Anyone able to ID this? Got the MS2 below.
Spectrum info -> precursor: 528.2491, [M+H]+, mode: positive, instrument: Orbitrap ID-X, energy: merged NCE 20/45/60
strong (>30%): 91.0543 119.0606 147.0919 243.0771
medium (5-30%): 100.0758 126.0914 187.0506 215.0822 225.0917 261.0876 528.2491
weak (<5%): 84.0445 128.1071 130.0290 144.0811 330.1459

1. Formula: C31H33N3O5
2. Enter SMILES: Cc1cc(C(O)=C2C(=O)C(=O)N(CCCN3CCOCC3)C2c2ccncc2)ccc1OCc1ccccc1
